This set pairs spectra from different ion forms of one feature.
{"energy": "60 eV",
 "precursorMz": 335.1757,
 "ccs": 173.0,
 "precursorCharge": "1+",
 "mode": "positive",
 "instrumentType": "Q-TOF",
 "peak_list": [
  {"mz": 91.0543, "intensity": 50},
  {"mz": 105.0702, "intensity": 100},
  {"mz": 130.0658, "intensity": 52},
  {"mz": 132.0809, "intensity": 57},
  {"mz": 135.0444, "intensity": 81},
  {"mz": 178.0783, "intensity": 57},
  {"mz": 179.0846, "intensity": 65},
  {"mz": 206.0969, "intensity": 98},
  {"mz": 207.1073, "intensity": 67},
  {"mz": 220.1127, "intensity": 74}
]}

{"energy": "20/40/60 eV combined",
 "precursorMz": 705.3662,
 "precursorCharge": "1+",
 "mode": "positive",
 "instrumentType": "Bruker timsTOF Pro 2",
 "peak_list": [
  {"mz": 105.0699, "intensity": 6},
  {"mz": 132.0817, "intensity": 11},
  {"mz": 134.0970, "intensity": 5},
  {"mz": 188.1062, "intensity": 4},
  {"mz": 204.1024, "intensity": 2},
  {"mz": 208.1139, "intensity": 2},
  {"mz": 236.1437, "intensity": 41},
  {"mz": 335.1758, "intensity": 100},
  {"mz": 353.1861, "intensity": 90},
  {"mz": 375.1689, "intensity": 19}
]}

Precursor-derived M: 352.1790 from 335.1757 as [M+H-H2O]+; 352.1795 from 705.3662 as [2M+H]+.
- Chemical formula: C21H24N2O3
- Can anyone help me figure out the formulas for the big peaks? from the [2M+H]+ precursor, 353.1861 C21H25N2O3+, 335.1758 C21H23N2O2+, 134.0970 C9H12N+, 132.0817 C9H10N+, 105.0699 C8H9+
- Annotated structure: c1(CNC(=O)C2CC(=O)N(c3ccccc3CC)C2)cccc(CO)c1
